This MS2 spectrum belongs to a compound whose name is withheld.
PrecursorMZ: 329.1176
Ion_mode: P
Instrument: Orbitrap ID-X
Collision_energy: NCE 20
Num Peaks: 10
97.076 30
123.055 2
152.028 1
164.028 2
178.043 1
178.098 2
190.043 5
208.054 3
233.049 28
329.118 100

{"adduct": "[M+H]+", "formula": "C15H16N6OS", "smiles": "Cc1cc(C(=O)NC2CN(c3ncnc4ccsc34)C2)n(C)n1"}
